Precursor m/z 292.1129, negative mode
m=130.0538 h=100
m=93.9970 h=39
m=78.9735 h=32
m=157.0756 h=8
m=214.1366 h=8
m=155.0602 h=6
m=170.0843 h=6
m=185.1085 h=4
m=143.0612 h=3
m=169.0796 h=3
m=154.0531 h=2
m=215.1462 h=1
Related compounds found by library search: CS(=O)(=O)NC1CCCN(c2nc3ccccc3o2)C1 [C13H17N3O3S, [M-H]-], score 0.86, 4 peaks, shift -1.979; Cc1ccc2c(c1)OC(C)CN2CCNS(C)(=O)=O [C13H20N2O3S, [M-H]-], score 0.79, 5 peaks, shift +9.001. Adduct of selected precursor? [M-H]-. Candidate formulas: C12H13F2N7 (+0.4 ppm), C8H18F3N3O5 (+1.1 ppm), C14H19N3O2S (+1.3 ppm), C11H18ClF2N5 (-5.8 ppm); 28 CHNOPSFCl formulas within 10 ppm. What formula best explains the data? C14H19N3O2S. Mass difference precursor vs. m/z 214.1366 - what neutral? CH2O2S. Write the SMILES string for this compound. CS(=O)(=O)N1CCC(Cc2nc3ccccc3[nH]2)CC1. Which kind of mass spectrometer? Bruker timsTOF Pro 2. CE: 60 eV. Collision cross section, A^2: 163.8.
